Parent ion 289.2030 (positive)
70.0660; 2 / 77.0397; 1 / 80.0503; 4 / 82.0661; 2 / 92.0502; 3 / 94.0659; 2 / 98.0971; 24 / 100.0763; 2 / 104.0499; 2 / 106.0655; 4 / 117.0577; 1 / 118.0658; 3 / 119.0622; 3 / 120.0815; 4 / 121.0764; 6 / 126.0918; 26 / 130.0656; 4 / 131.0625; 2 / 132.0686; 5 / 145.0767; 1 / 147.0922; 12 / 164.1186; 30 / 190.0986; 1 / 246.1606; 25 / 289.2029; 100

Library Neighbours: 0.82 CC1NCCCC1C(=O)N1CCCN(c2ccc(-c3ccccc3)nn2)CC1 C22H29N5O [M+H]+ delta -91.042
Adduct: [M+H]+
Neutral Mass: 288.1950
Formula: C16H24N4O
Smiles: CC1NCCCC1C(=O)N1CCNCC1c1cccnc1
Instrument: Bruker timsTOF Pro 2
Collision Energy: 20/40/60 eV combined
Ccs: 170.2
